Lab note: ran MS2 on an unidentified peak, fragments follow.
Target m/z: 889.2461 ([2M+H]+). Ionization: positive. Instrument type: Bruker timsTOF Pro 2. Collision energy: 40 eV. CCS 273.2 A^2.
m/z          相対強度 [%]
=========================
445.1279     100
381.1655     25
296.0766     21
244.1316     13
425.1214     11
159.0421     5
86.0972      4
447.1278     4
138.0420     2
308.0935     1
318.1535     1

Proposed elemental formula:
C17H19F3N6O3S
Deduced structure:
CC(C)CC(NS(=O)(=O)Cc1cccc(C(F)(F)F)c1)c1nc(-c2nnc[nH]2)no1
